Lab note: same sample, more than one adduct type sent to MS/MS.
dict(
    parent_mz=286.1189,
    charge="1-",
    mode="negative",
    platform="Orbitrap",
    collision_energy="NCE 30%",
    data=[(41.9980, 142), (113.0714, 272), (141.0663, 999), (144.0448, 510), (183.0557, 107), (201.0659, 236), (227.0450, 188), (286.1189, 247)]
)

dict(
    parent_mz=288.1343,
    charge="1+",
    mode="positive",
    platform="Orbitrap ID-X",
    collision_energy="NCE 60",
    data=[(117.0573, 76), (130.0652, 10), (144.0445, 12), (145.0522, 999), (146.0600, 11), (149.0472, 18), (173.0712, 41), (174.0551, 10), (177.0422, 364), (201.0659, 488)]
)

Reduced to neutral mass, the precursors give 287.1262 from 286.1189 as [M-H]-, 287.1270 from 288.1343 as [M+H]+.
MolecularFormula: C15H17N3O3
Peak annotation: from the [M+H]+ precursor, 201.0659 C11H9N2O2+; 173.0712 C10H9N2O+; 145.0522 C9H7NO+; 117.0573 C8H7N+
Molecular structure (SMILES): CC(C)NC(=O)CNC(=O)c1ccnc(-c2ccco2)c1
